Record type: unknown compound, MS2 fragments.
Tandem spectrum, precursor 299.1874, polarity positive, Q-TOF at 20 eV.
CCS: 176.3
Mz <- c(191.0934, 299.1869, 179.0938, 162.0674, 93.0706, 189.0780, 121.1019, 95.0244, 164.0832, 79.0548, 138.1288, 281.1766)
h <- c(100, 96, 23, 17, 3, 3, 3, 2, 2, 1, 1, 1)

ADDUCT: [M+H]+
NEUTRAL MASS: 298.1794
PRECURSOR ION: C17H23N4O+
FRAGMENTS: 191.0934 C9H11N4O+, 179.0938 C8H11N4O+, 162.0674 C8H8N3O+
FORMULA: C17H22N4O
RDBE: 9
GROUPS: amide; aniline nitrogen; pyrimidine
SMILES: C1CCC12CN(C(=O)c1cnc(C3CC3)nc1N)C2C1CC1
NAME: 2-cyclopropyl-5-{1-cyclopropyl-2-azaspiro[3.3]heptane-2-carbonyl}pyrimidin-4-amine
